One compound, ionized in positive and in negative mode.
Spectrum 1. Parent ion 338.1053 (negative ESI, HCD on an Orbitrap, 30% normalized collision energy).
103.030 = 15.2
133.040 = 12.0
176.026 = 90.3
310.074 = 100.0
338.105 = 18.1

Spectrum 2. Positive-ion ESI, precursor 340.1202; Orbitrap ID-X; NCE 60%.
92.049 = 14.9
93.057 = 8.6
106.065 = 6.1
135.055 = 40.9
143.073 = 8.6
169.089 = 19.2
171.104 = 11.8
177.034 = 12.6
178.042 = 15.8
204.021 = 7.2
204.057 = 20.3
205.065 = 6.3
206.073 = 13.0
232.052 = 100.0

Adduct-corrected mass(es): 339.1126 from 338.1053 as [M-H]-; 339.1129 from 340.1202 as [M+H]+.
Question: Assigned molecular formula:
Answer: C19H18ClN3O
Question: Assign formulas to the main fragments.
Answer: from the [M+H]+ precursor, 232.052 C13H11ClNO+; 204.057 C12H11ClN+; 178.042 C10H9ClN+; 169.089 C12H11N+; 135.055 C7H7N2O+
Question: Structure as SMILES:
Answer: CCn1cc(-c2ccc(Cl)cc2)cc1C(=O)NCc1cccnc1
Question: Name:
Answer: 4-(4-CHLOROPHENYL)-1-ETHYL-N-[(PYRIDIN-3-YL)METHYL]-1H-PYRROLE-2-CARBOXAMIDE
